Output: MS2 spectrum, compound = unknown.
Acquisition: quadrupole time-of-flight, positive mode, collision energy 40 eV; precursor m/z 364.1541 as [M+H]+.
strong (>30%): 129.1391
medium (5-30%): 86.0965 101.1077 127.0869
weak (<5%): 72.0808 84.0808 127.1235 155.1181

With [M+H]+ as the ion type, we get M = 364.1541 - 1.0073 = 363.1468.
79 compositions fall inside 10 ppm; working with C17H22ClN5O2 (+1.7 ppm; RDBE 9).
Which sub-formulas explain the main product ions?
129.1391 C7H17N2+, loss of C10H6ClN3O2
127.1235 C7H15N2+, loss of C10H8ClN3O2
127.0869 C6H11N2O+, loss of C11H12ClN3O
101.1077 C5H13N2+, loss of C12H10ClN3O2
86.0965 C5H12N+, loss of C12H11ClN4O2
72.0808 C4H10N+, loss of C13H13ClN4O2
Substructure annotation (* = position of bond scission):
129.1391 *N1CCCN(CC)CC1
127.1235 *N1CCCN(CC)CC1
127.0869 *C(=O)N1CCCN(*)CC1
101.1077 *N1CCCN(*)CC1
Spectrum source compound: CCN1CCCN(C(=O)NCc2nc(-c3cccc(Cl)c3)no2)CC1, C17H22ClN5O2.
